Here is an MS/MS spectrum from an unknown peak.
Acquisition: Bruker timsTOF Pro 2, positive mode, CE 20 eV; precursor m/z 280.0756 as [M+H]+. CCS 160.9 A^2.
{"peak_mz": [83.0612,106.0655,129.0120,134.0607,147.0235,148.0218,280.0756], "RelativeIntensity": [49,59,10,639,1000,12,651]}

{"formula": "C12H13N3O3S", "groups": "aniline nitrogen; sulfonamide; benzene ring; pyrazole", "smiles": "Cc1[nH]ncc1S(=O)(=O)N1CCOc2ccccc21", "name": "4-[(5-methyl-1H-pyrazol-4-yl)sulfonyl]-3,4-dihydro-2H-1,4-benzoxazine"}
